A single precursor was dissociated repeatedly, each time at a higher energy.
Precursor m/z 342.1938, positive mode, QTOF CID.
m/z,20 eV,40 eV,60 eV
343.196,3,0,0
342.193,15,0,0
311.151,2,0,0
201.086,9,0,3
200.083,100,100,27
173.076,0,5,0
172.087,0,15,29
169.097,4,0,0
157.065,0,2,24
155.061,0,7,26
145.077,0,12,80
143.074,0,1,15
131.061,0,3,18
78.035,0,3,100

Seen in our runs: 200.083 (C11H10N3O+) tops the low-energy scan, 78.035 (C5H4N+) tops the high-energy scan.
Which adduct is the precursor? [M+H]+
Fragmentation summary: 200.083 C11H10N3O+, 172.087 C10H10N3+, 155.061 C10H7N2+, 78.035 C5H4N+
Composition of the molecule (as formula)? C18H23N5O2
Structure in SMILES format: CCc1c(C(=O)N2CCCC(C(=O)NC)C2)cnn1-c1ccccn1
